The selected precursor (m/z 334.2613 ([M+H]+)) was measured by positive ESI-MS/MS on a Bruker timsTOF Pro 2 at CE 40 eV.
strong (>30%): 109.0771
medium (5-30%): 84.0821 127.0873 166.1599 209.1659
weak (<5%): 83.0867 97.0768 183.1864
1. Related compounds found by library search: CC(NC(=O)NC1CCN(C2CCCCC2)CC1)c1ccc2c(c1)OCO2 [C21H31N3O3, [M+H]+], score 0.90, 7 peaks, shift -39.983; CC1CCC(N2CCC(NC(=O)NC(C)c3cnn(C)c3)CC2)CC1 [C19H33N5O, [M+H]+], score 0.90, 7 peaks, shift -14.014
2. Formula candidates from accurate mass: C15H32FN5O2 (+0.1 ppm), C17H36ClN3O (-2.0 ppm), C18H31N5O (+3.5 ppm); 7 CHNOPSFCl formulas within 10 ppm
3. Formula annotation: C18H31N5O
4. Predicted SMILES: Cc1c(CNC(=O)NCC2CCCN2C2CCCCC2)cnn1C
5. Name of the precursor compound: 1-[(1-cyclohexylpyrrolidin-2-yl)methyl]-3-[(1,5-dimethyl-1H-pyrazol-4-yl)methyl]urea
